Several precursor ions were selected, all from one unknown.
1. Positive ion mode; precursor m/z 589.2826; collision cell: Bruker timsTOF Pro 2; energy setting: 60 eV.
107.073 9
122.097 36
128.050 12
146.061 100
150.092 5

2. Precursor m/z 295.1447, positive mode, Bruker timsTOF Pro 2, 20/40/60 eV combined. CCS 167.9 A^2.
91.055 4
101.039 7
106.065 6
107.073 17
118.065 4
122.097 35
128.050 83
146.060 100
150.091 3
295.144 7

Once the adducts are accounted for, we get 294.1377 from 589.2826 as [2M+H]+; 294.1374 from 295.1447 as [M+H]+.
{"formula": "C18H18N2O2", "fragments": "from the [2M+H]+ precursor, 150.092 C9H12NO+, 146.061 C9H8NO+, 128.050 C9H6N+, 122.097 C8H12N+, 107.073 C7H9N+", "smiles": "c1cc(N(C)C(=O)C2CC(=O)Nc3ccccc32)ccc1C"}
